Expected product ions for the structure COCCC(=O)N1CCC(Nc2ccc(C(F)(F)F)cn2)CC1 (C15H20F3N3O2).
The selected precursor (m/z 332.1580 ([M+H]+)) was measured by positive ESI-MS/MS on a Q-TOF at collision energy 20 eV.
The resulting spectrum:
peak_mz,norm. int.,Ion
332.1589,1.000,C15H21F3N3O2+
314.1479,0.031,C15H19F3N3O+
300.1323,0.365,C14H17F3N3O+
282.1223,0.072,C14H15F3N3+
246.1219,0.218,C11H15F3N3+
170.1183,0.129,C9H16NO2+
138.0919,0.073,
84.0817,0.161,C5H10N+
